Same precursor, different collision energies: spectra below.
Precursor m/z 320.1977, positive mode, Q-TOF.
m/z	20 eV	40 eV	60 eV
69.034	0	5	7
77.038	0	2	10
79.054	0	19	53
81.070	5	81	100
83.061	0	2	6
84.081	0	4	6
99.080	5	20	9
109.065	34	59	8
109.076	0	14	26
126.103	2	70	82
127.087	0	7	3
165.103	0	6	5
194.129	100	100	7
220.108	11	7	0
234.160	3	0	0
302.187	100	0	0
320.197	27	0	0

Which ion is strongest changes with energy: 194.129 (C10H16N3O+) at the low end, 81.070 (C6H9+) at the high end.
Q: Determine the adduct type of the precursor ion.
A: [M+H]+
Q: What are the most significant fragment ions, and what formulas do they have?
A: 302.187 C17H24N3O2+, 220.108 C11H14N3O2+, 194.129 C10H16N3O+, 126.103 C6H12N3+, 109.076 C6H9N2+, 109.065 C7H9O+, 99.080 C6H11O+, 81.070 C6H9+
Q: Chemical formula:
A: C17H25N3O3
Q: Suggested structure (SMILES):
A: O=C(N1CCCC(c2noc(C3CC3)n2)C1)C1(O)CCCCC1
